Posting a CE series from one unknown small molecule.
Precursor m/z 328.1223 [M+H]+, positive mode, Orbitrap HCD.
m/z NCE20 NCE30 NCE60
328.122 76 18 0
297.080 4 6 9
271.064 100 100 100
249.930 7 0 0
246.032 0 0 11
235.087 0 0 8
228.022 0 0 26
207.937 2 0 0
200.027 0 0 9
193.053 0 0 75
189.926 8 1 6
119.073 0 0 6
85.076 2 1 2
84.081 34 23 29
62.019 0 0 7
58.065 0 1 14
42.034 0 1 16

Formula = C18H18ClN3O
Class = Organoheterocyclic compounds > Benzoxazepines > Dibenzoxazepines
Smiles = CN1CCN(C2=Nc3ccccc3Oc3ccc(Cl)cc32)CC1
Name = loxapine
